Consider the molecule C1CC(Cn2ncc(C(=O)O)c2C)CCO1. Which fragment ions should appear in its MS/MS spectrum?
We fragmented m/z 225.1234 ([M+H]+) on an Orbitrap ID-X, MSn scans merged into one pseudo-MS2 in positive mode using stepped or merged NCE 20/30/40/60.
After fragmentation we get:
  mz=41.0385 rel=16.2 assignment=C3H5+
  mz=43.0177 rel=11.2 assignment=C2H3O+
  mz=57.0333 rel=10.6 assignment=C3H5O+
  mz=66.0337 rel=8.7 assignment=C4H4N+
  mz=69.0696 rel=26.1 assignment=C5H9+
  mz=79.0539 rel=17.9 assignment=C6H7+
  mz=81.0696 rel=34.3 assignment=C6H9+
  mz=99.0802 rel=100.0 assignment=C6H11O+
  mz=127.0500 rel=16.0 assignment=C5H7N2O2+
  mz=139.0500 rel=8.4 assignment=C6H7N2O2+
  mz=207.1127 rel=11.9 assignment=C11H15N2O2+
  mz=225.1234 rel=96.6 assignment=C11H17N2O3+
